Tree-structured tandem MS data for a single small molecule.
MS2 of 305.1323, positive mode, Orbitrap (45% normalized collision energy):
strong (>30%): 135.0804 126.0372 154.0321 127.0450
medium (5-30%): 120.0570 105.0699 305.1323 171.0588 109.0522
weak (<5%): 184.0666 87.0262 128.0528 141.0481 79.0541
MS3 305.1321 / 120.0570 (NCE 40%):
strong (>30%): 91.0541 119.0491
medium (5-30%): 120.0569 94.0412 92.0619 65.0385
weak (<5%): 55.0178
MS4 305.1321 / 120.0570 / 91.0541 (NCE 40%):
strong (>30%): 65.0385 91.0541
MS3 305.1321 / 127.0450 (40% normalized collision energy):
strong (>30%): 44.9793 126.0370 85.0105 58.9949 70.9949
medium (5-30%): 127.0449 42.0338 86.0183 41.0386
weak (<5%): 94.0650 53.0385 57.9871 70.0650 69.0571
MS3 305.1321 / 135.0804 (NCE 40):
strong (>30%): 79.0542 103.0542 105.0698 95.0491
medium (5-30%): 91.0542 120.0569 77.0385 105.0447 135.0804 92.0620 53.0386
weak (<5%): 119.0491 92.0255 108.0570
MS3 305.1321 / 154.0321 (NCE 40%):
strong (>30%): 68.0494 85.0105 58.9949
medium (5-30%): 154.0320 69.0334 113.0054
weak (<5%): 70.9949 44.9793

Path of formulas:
C16H21N2O2S+, minus C8H13N2OS gives C8H8O+, minus CHO gives C7H7+
C16H21N2O2S+, minus C10H12NO2 gives C6H9NS+
C16H21N2O2S+, minus C7H10N2OS gives C9H11O+
C16H21N2O2S+, minus C9H13NO gives C7H8NOS+
{"adduct": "[M+H]+", "formula": "C16H20N2O2S", "smiles": "COc1ccc(CCNC(=O)Cc2sc(C)nc2C)cc1"}
